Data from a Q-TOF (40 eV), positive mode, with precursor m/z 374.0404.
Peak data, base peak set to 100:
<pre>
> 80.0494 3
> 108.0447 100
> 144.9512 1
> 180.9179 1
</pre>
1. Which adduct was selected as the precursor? [M+H]+
2. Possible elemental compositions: C14H16ClN3O3S2 (+2.6 ppm), C13H16N3O4PS2 (+3.1 ppm), C13H9F2N3O8 (-7.1 ppm); 169 CHNOPSFCl formulas within 10 ppm
3. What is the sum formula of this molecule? C14H16ClN3O3S2
4. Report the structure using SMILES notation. Cn1ccc(C(=O)N2CCN(S(=O)(=O)c3ccc(Cl)s3)CC2)c1
5. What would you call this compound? 1-[(5-chlorothiophen-2-yl)sulfonyl]-4-(1-methyl-1H-pyrrole-3-carbonyl)piperazine
